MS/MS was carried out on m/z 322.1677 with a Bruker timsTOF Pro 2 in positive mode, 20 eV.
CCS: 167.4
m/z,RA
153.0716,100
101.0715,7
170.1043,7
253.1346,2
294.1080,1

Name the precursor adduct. [M+H]+. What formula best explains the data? C15H20FN5O2. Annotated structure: COc1ccc(C(C)NC(=O)NCCCn2cncn2)cc1F.
